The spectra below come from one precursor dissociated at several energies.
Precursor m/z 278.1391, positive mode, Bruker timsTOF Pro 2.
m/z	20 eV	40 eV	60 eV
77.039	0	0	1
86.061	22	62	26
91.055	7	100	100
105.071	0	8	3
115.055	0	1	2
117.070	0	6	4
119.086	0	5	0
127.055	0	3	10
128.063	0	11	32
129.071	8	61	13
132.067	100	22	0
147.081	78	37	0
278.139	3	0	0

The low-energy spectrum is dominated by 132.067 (C5H10NO3+), the high-energy spectrum by 91.055 (C7H7+).
{"adduct": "[M+H]+", "formula": "C15H19NO4", "smiles": "O=C(O)C1COCCN1C(=O)CCCc1ccccc1"}
